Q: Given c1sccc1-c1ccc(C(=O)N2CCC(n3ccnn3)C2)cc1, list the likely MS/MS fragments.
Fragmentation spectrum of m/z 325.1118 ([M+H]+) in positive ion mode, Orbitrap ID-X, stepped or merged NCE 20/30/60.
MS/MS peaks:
mz: 187.0211 | rel_int: 999
mz: 115.0538 | rel_int: 251
mz: 159.0259 | rel_int: 177
mz: 325.1117 | rel_int: 55
mz: 177.0366 | rel_int: 39
